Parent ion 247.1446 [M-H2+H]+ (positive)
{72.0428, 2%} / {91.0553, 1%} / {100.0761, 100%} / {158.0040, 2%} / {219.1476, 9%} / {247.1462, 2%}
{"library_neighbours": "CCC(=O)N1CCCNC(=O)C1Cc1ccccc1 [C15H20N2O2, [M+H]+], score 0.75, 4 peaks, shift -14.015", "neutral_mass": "248.1525", "formula": "C14H20N2O2", "precursor_ion": "C14H19N2O2+", "fragments": "219.1476 C13H19N2O+; 100.0761 C5H10NO+", "smiles": "CC(Cc1ccc(O)cc1)N(C)C(=O)NC1CC1", "instrument": "Bruker timsTOF Pro 2", "collision_energy": "stepped 20/40/60 eV", "ccs": "152.4"}
